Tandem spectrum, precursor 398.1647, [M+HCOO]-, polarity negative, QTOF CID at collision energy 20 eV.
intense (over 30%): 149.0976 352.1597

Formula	C18H27NO4S
Rdbe	6
Groups	amide, sulfone, benzene ring
Smiles	CC(C)(C)c1ccc(OCCNC(=O)CC2CCS(=O)(=O)C2)cc1
